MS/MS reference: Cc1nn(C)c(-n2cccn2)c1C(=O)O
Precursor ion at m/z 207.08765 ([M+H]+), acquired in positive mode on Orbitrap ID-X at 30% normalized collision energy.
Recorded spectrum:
- big peaks (above 30% of base peak): 189.07679 [C9H9N4O+]
- mid-size peaks (5-30%): 95.06005 [C5H7N2+],119.06005,120.06788,122.07094,134.07096,135.07877,163.09753 [C8H11N4+],207.08731 [C9H11N4O2+]
- small peaks (below 5%): 81.04438 [C4H5N2+],162.06584
